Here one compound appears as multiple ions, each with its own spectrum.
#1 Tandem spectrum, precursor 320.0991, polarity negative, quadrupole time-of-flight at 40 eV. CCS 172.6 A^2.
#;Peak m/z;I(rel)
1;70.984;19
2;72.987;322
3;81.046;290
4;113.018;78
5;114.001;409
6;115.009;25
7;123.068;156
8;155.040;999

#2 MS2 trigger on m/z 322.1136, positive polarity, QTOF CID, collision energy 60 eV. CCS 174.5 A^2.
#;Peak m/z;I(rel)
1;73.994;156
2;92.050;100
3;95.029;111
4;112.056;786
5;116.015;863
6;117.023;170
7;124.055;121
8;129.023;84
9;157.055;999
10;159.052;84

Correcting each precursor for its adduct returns 321.1064 from 320.0991 as [M-H]-; 321.1063 from 322.1136 as [M+H]+.
formula: C14H16FN5OS
fragments: from the [M-H]- precursor, 155.040 C5H7N4S-, 123.068 C5H7N4-
smiles: N(C(=O)CCSc1nnc(N)n1C1CC1)c1cccc(F)c1
